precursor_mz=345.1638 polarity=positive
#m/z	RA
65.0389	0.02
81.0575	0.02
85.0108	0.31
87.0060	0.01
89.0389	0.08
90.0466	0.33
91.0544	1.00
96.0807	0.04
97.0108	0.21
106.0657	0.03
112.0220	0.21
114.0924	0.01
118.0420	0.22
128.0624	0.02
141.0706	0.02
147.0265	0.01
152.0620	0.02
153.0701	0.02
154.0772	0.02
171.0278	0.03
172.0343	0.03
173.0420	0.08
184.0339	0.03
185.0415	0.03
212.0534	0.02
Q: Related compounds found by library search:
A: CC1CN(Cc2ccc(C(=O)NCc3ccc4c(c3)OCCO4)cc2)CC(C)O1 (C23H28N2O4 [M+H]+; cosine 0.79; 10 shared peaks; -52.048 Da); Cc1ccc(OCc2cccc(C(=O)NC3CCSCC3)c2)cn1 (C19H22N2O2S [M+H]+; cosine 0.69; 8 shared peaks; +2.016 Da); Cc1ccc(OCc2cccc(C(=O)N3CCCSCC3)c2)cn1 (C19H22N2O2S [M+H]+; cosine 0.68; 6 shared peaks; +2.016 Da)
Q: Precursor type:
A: [M+H]+
Q: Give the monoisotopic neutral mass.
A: 344.1558
Q: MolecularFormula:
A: C19H24N2O2S
Q: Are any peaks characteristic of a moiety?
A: 91.0544 = benzyl/tropylium
Q: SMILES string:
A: O=C(NCc1ccsc1)c1ccc(CN2CCC(CO)CC2)cc1
Q: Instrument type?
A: Bruker timsTOF Pro 2
Q: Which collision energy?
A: 60 eV
Q: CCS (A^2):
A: 196.3
